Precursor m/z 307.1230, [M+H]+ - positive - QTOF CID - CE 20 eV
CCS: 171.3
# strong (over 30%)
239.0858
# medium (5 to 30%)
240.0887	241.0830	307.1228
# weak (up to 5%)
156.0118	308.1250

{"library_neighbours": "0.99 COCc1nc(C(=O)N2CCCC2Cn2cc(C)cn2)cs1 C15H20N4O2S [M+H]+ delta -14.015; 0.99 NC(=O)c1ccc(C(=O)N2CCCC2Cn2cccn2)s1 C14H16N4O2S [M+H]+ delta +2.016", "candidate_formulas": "C14H18N4O2S (+2.2 ppm), C11H16F6N2O (-3.1 ppm), C7H18F3N6O2P (-7.7 ppm); 41 CHNOPSFCl formulas within 10 ppm", "formula": "C14H18N4O2S", "precursor_ion": "C14H19N4O2S+", "fragments": "239.0858 C11H15N2O2S+", "groups": "amide, methoxy, pyrrolidine, pyrazole, thiazole", "smiles": "c1(C(=O)N2CCCC2Cn2cccn2)csc(COC)n1"}
